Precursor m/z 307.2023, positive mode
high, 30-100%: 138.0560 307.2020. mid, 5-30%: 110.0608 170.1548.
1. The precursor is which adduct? [M+H]+
2. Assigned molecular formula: C17H26N2O3
3. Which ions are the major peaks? 170.1548 C10H20NO+, 138.0560 C7H8NO2+, 110.0608 C6H8NO+
4. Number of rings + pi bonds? 6
5. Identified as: 1-{9-hydroxy-3-azaspiro[5.5]undecan-3-yl}-3-(5-methyl-1,2-oxazol-3-yl)propan-1-one
6. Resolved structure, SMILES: OC1CCC2(CC1)CCN(C(=O)CCc1cc(C)on1)CC2
7. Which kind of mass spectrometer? Bruker timsTOF Pro 2
8. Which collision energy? 20/40/60 eV combined
9. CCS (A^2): 177.1
